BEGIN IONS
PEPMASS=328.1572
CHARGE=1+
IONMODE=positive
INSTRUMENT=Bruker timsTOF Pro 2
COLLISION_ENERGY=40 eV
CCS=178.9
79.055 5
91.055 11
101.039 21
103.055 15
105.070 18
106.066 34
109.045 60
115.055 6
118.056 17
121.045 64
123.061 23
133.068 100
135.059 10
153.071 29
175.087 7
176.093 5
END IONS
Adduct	[M+H]+
Candidate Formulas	C14H27F2NOS2 (-0.9 ppm), C17H18FN5O (+1.2 ppm), C11H23ClFN5O3 (+7.9 ppm); 36 CHNOPSFCl formulas within 10 ppm
Formula	C17H18FN5O
Groups	methoxy; benzene ring; aryl fluoride
Smiles	COC(CNc1nnnn1-c1ccc(C)cc1)c1ccc(F)cc1
